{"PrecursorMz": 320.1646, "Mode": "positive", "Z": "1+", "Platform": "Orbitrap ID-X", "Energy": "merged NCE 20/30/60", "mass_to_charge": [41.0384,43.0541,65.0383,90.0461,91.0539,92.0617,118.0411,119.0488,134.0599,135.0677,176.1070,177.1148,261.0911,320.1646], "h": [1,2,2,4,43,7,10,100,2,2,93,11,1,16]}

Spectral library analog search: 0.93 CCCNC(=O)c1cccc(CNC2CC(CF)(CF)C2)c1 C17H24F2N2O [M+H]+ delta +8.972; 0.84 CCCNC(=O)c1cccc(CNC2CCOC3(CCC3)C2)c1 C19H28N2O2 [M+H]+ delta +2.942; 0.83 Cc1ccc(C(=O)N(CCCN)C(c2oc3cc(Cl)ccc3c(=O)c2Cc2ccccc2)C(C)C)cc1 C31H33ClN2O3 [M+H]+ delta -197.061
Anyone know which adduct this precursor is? [M+H]+
Determine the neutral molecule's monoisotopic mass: 319.1572
Candidate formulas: C12H23FN5O2P (-0.1 ppm), C21H21NO2 (+0.3 ppm), C16H21F4NO (+4.4 ppm); 15 CHNOPSFCl formulas within 5 ppm
Best-fit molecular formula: C21H21NO2
Precursor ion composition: C21H22NO2+
Fragment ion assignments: 177.1148 C11H15NO+, 176.1070 C11H14NO+, 119.0488 C8H7O+, 118.0411 C8H6O+, 91.0539 C7H7+
Deduced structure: c1ccc(COc2ccc3ccccc3c2)cc1C(=O)NCCC
